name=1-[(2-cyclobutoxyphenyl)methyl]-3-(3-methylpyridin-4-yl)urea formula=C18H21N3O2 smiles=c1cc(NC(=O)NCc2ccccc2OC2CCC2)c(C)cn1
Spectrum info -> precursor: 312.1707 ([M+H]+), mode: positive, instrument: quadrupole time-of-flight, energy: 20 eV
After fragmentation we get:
++ (5-30%):
135.0559 [C7H7N2O+]; 161.0969 [C11H13O+]
+++ (>30%):
109.0766 [C6H9N2+]; 312.1715 [C18H22N3O2+]
